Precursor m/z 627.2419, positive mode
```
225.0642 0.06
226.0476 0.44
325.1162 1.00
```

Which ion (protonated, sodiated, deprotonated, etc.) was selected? [2M+Na]+
From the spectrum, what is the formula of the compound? C16H18N2O4
Canonical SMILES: CCC(C)(NC(=O)c1nc(-c2ccccc2)oc1C)C(=O)O
Name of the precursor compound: 2-methyl-2-[(5-methyl-2-phenyl-1,3-oxazol-4-yl)formamido]butanoic acid
Which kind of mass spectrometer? Bruker timsTOF Pro 2
CE: stepped 20/40/60 eV
Collision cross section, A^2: 252.5
